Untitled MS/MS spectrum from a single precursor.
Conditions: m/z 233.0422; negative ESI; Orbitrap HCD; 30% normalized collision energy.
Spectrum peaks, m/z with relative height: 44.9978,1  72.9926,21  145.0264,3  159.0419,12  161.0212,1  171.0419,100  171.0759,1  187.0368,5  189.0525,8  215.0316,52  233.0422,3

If [M-H]- is correct, the neutral compound is 233.0422 + 1.0073 = 234.0495 Da.
formula_candidates=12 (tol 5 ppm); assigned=C10H9F3O3; error=-3.9 ppm; rdbe=5
Key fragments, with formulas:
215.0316 C10H6F3O2-, loss of water (H2O)
189.0525 C9H8F3O-, loss of carbon dioxide (CO2)
171.0419 C9H6F3-, loss of CH2O3
159.0419 C8H6F3-, loss of C2H2O3
72.9926 C2HO3-, loss of C8H7F3
Note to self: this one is C(O)(Cc1cccc(C(F)(F)F)c1)C(=O)O, C10H9F3O3.
